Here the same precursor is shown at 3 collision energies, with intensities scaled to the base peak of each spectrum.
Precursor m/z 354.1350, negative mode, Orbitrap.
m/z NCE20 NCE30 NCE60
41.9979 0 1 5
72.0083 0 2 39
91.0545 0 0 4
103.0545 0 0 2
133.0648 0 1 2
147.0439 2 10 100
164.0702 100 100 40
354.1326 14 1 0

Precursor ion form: [M-H]-
Fragment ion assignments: 147.0439 C9H7O2-, 72.0083 C2H2NO2-
Based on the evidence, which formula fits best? C20H21NO5
What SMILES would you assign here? c1ccc(CC(NC(=O)Cc2ccc3c(c2)OCCCO3)C(=O)O)cc1
